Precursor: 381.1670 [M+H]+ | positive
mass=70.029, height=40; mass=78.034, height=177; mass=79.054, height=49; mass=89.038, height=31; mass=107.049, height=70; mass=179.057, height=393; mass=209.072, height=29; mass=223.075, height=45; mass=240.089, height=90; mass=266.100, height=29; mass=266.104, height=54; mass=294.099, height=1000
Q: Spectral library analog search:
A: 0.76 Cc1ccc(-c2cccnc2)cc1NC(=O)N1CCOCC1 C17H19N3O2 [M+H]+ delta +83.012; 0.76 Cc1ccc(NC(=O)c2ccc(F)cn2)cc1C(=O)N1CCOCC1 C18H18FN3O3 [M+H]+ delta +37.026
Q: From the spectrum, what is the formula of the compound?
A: C19H20N6O3
Q: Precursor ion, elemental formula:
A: C19H21N6O3+
Q: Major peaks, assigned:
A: 294.099 C15H12N5O2+, 266.104 C14H12N5O+, 89.038 C7H5+, 78.034 C5H4N+, 70.029 C3H4NO+
Q: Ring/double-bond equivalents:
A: 13
Q: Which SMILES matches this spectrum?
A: Cc1ccc(NC(=O)c2ccnc3c2nnn3C)cc1C(=O)N1CCOCC1
Q: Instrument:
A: Orbitrap ID-X
Q: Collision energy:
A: merged NCE 20/30/60
